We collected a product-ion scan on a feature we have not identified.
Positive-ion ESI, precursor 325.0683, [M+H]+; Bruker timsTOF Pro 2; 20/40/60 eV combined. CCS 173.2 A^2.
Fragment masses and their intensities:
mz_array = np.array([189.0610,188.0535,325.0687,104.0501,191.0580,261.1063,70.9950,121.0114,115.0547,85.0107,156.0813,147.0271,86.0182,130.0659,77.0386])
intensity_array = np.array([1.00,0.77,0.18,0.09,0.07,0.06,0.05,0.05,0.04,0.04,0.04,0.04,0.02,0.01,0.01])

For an [M+H]+ ion, the uncharged species has mass 325.0683 - 1.0073 = 324.0610 Da.
Candidates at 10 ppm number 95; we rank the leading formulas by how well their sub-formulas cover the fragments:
C9H11F3N6O2S -1.9 ppm, 100%
C14H16N2O3S2 +2.4 ppm, 100%
C10H15F2N4O2PS -3.4 ppm, 100%
C12H10F2N6OS +1.7 ppm, 98%
Parsimony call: C14H16N2O3S2 (+2.4 ppm, RDBE 8) beats C9H11F3N6O2S, which covers the fragments equally but needs more heteroatom kinds.
Explaining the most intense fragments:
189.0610 C11H11NS+, loss of C3H6NO3S
188.0535 C11H10NS+, loss of C3H7NO3S
Annotation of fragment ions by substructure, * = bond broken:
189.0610 *Cc1sc(-c2ccccc2)nc1C
188.0535 *Cc1sc(-c2ccccc2)nc1C
Hit: 2-[(4-methyl-2-phenyl-1,3-thiazol-5-yl)methanesulfonyl]propanamide, C14H16N2O3S2, Cc1nc(-c2ccccc2)sc1CS(=O)(=O)C(C)C(N)=O
